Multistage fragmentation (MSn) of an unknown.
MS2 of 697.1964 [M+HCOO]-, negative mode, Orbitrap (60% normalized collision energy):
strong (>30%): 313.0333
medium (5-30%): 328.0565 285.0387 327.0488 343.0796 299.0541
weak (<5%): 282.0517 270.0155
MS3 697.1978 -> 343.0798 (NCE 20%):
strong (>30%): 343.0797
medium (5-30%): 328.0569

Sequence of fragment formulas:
C31H37O18- -(C13H22O11)-> C18H15O7-
formula: C30H36O16
smiles: COc1cc(-c2cc(=O)c3c(O)cc(OC4OC(COC5OC(C)C(O)C(O)C5O)C(O)C(O)C4O)cc3o2)cc(OC)c1OC
